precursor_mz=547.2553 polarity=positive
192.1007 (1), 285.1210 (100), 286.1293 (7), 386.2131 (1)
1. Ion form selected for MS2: [2M+Na]+
2. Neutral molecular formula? C14H18N2O3
3. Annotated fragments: 285.1210 C14H18N2NaO3+
4. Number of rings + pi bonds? 7
5. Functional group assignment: ester, amide, methoxy
6. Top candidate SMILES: COC(=O)C1C2CCC(C2)C1NC(=O)c1ccc[nH]1
7. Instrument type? Bruker timsTOF Pro 2
8. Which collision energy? stepped 20/40/60 eV
9. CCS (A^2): 231.4
